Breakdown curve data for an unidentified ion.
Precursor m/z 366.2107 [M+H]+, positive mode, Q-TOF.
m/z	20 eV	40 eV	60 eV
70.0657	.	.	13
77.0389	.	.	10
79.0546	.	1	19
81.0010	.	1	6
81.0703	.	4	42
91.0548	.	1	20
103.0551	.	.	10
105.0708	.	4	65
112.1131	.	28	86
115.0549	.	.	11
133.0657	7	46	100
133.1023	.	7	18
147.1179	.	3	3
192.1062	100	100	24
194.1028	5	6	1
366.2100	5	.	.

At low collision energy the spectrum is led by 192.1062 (C8H18NO2S+); at high energy, 133.0657 (C9H9O+) takes over.
- What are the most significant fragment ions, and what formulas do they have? 192.1062 C8H18NO2S+, 133.1023 C10H13+, 133.0657 C9H9O+, 115.0549 C9H7+, 112.1131 C7H14N+, 105.0708 C8H9+, 91.0548 C7H7+, 81.0703 C6H9+
- Molecular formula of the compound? C20H31NO3S
- Output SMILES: CC(C)c1ccc(CCC(=O)N(C)C2CCCCC2S(C)(=O)=O)cc1
